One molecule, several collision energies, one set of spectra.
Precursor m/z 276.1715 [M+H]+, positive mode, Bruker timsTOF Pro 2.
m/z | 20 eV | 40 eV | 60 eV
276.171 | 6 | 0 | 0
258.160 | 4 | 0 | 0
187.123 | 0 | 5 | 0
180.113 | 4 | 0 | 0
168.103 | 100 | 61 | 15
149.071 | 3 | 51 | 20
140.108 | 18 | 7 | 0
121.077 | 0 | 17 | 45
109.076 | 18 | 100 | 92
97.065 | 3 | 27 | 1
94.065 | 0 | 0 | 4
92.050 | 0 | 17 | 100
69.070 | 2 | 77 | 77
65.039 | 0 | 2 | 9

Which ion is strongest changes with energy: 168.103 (C9H14NO2+) at the low end, 92.050 (C6H6N+) at the high end.
So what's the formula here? C15H21N3O2. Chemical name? 2-(1-cyclopentyl-N-methylformamido)-N-(4-methylpyridin-2-yl)acetamide. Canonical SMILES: Cc1ccnc(NC(=O)CN(C)C(=O)C2CCCC2)c1.
